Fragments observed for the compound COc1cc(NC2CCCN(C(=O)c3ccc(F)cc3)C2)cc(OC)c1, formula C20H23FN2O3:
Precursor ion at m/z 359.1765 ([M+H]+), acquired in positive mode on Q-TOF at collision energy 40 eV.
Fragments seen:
intense: m/z 123.0248 [C7H4FO+]
moderate: m/z 95.0303 [C6H4F+] / 206.0985 [C12H13FNO+]
faint: m/z 154.0876
CCS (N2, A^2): 188.0
